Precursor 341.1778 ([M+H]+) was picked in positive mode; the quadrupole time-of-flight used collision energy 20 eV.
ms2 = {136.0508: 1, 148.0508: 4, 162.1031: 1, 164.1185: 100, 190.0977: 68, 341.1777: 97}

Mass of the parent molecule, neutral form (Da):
340.1699
Candidate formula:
C19H21FN4O
Which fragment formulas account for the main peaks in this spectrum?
190.0977 C10H12N3O+; 164.1185 C9H14N3+; 148.0508 C7H6N3O+
What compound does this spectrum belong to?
3-[(1R,2S)-2-(3-fluorophenyl)cyclopropyl]-1-[2-(pyrrolidin-1-yl)pyridin-3-yl]urea
Suggested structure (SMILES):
O=C(Nc1cccnc1N1CCCC1)NC1CC1c1cccc(F)c1
